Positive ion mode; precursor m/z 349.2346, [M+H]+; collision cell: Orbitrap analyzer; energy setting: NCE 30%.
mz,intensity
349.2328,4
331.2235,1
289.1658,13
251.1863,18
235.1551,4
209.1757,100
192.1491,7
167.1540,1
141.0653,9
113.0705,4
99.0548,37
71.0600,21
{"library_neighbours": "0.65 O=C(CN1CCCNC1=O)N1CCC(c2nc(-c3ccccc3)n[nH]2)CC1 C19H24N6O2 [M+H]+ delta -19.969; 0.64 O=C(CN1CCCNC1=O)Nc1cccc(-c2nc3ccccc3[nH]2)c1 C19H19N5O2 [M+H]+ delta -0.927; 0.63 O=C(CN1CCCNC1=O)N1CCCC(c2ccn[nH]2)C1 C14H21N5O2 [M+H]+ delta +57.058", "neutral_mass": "348.2274", "formula": "C17H28N6O2", "smiles": "CCCCCn1nc(C)c(C=NNC(=O)CC2NCCNC2=O)c1C"}
